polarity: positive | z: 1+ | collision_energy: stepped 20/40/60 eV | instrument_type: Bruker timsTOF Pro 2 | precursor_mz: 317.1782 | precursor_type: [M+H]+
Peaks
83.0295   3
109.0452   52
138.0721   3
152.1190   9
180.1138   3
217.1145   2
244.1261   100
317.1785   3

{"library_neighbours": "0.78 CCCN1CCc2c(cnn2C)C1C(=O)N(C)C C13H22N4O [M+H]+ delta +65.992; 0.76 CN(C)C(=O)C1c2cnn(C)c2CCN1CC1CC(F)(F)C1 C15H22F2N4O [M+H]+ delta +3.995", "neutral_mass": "316.1699", "candidate_formulas": "C17H21FN4O (+3.1 ppm), C13H26F2O6 (+3.7 ppm), C11H23F3N4O3 (-4.1 ppm), C9H25FN6O3S (+5.2 ppm); 24 CHNOPSFCl formulas within 10 ppm", "formula": "C17H21FN4O", "fragments": "244.1261 C14H15FN3+, 109.0452 C7H6F+", "rdbe": "9", "smiles": "CN(C)C(=O)C1c2cnn(C)c2CCN1Cc1cccc(F)c1"}
